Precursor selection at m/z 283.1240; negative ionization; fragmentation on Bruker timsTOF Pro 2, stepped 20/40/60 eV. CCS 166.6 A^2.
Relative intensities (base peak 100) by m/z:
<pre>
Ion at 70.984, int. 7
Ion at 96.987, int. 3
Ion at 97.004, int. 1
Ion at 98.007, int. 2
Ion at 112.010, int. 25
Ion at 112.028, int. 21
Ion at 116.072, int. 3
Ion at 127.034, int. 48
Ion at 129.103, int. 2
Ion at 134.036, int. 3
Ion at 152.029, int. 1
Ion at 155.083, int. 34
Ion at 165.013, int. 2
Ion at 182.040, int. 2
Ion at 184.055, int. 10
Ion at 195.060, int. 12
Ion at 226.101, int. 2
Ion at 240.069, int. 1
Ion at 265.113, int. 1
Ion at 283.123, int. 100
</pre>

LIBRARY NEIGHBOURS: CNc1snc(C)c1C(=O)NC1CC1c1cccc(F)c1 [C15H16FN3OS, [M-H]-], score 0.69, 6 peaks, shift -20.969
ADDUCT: [M-H]-
FORMULA: C12H20N4O2S
SMILES: CNC(=O)C(NC(=O)c1c(C)nsc1NC)C(C)C
